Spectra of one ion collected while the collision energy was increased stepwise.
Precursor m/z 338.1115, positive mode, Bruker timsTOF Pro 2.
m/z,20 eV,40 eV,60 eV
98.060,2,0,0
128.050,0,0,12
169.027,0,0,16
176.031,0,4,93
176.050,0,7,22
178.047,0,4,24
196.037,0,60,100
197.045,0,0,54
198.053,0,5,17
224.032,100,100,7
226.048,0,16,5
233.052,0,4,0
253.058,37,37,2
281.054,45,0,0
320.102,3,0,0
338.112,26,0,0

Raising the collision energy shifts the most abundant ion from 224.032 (C11H5F3NO+) to 196.037 (C10H5F3N+).
ADDUCT: [M+H]+
FORMULA: C16H14F3N3O2
SMILES: O=C(CNC(=O)c1cnc2ccccc2c1C(F)(F)F)NC1CC1
